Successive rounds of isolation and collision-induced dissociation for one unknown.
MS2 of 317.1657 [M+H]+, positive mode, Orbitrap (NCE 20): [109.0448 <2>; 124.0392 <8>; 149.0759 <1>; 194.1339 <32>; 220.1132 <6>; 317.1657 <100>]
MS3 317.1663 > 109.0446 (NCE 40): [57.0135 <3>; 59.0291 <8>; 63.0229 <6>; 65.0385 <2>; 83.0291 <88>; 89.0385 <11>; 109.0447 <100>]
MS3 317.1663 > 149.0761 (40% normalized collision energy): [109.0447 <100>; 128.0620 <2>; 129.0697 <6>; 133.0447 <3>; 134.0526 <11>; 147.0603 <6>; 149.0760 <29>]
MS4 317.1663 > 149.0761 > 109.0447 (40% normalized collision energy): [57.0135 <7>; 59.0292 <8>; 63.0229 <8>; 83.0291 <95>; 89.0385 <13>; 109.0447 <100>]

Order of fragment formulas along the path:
C18H22FN2O2+ -(C11H16N2O2)-> C7H6F+
C18H22FN2O2+ -(C8H12N2O2)-> C10H10F+ -(C3H4)-> C7H6F+
Question: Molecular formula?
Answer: C18H21FN2O2
Question: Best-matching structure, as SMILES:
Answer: Cc1cc(CC(=O)N2CCCC(c3ccc(F)cc3)CC2)no1
